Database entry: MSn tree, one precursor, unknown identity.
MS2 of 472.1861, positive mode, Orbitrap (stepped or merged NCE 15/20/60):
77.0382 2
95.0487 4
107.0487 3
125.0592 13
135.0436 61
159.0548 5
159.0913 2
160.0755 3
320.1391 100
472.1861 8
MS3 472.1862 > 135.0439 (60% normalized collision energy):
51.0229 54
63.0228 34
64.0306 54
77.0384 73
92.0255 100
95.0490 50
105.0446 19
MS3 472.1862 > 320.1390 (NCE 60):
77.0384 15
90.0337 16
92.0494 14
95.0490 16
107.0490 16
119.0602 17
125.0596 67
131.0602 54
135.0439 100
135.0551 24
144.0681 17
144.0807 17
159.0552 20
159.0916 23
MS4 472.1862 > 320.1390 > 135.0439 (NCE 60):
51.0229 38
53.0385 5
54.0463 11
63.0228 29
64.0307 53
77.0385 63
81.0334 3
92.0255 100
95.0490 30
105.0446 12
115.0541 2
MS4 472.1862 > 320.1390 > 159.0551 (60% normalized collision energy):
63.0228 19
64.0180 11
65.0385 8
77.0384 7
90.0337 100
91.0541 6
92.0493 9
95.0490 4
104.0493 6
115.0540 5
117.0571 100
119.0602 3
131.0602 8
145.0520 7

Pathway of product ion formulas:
C27H26N3O5+ -(C19H19N3O3)-> C8H7O2+
C27H26N3O5+ -(C8H8O3)-> C19H18N3O2+ -(C11H11N3)-> C8H7O2+
ADDUCT: [M+H]+
FORMULA: C27H25N3O5
NAME: N-(1,5-dimethyl-3-oxo-2-phenyl-2,3-dihydro-1H-pyrazol-4-yl)-3-methoxy-N-(3-methoxybenzoyl)benzamide
SMILES: O=C(c1cccc(OC)c1)N(C(=O)c1cccc(OC)c1)c1c(C)n(C)n(-c2ccccc2)c1=O
